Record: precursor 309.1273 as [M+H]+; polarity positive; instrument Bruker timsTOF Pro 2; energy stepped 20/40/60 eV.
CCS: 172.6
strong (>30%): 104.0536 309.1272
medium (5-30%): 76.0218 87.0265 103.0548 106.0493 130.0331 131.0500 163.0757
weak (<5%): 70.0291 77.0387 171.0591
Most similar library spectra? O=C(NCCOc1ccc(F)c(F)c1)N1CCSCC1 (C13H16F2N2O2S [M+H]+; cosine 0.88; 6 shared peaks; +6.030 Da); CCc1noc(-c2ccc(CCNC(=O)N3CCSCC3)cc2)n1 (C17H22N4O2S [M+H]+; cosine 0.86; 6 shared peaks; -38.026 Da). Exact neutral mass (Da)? 308.1195. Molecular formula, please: C15H20N2O3S. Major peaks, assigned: 163.0757 C10H11O2+; 131.0500 C9H7O+; 130.0331 C5H8NOS+; 104.0536 C4H10NS+; 103.0548 C8H7+; 87.0265 C4H7S+; 76.0218 C2H6NS+; 70.0291 C3H4NO+. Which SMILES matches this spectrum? COc1cccc2c1OCC(NC(=O)N1CCSCC1)C2.
